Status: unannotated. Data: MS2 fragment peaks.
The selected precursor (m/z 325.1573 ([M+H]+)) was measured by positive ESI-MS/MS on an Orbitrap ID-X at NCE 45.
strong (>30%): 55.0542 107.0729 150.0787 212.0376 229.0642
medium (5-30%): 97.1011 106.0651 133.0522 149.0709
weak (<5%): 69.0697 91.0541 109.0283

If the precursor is [M+H]+, then M = 325.1573 - 1.0073 = 324.1500 Da.
19 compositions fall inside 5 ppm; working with C16H24N2O3S (-2.3 ppm; RDBE 6).
Key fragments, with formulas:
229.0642 C9H13N2O3S+, loss of C7H12
212.0376 C9H10NO3S+, loss of C7H15N
150.0787 C8H10N2O+, loss of C8H15O2S
149.0709 C8H9N2O+, loss of C8H16O2S
133.0522 C8H7NO+, loss of C8H18NO2S
107.0729 C7H9N+, loss of C9H16NO3S
106.0651 C7H8N+, loss of C9H17NO3S
97.1011 C7H13+, loss of C9H12N2O3S
55.0542 C4H7+, loss of C12H18N2O3S
Bond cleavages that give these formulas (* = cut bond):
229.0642 *NC(=O)c1ccc(N(C)S(C)(=O)=O)cc1
212.0376 *C(=O)c1ccc(N(C)S(C)(=O)=O)cc1
150.0787 *NC(=O)c1ccc(N(*)C)cc1
149.0709 *NC(=O)c1ccc(N(*)C)cc1
Hit: N-cycloheptyl-4-[methyl(methylsulfonyl)amino]benzamide, C16H24N2O3S, CN(c1ccc(C(=O)NC2CCCCCC2)cc1)S(C)(=O)=O
